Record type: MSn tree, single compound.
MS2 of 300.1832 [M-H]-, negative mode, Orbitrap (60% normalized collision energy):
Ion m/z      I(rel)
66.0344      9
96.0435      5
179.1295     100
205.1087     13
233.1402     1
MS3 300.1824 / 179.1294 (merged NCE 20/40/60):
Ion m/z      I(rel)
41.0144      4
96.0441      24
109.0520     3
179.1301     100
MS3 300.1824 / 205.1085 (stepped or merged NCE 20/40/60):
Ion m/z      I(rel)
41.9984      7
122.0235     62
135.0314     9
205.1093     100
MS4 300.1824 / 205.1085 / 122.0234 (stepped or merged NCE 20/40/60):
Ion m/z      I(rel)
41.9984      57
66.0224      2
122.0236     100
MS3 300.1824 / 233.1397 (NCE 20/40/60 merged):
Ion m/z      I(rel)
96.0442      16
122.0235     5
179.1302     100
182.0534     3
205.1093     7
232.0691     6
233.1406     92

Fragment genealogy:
C16H22N5O-, minus C7H7NO gives C9H15N4-
C16H22N5O-, minus C6H9N gives C10H13N4O-, minus C6H11 gives C4H2N4O-
C16H22N5O-, minus C4H5N gives C12H17N4O-
- Predicted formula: C16H23N5O
- SMILES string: CC(C(=O)Nc1n[nH]c(CCC2CCCC2)n1)n1cccc1
